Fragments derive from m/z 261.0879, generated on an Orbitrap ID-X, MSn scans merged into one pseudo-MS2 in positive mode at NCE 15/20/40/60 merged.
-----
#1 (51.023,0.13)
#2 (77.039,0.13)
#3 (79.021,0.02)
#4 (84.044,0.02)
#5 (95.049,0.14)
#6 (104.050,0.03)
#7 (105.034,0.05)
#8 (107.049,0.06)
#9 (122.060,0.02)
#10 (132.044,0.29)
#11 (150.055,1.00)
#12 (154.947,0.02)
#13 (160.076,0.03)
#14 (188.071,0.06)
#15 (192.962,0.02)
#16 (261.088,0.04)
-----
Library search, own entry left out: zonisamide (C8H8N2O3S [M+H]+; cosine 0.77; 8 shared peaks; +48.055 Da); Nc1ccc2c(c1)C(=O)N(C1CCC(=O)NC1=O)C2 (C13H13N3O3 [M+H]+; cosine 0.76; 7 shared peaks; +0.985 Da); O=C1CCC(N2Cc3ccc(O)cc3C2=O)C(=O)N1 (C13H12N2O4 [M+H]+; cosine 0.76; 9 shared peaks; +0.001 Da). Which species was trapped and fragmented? [M+H]+. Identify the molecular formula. C13H12N2O4. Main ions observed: 188.071 C11H10NO2+, 150.055 C8H8NO2+, 132.044 C8H6NO+, 107.049 C7H7O+, 105.034 C7H5O+, 95.049 C6H7O+, 77.039 C6H5+, 51.023 C4H3+. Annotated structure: O=C1CCC(N2Cc3cc(O)ccc3C2=O)C(=O)N1.
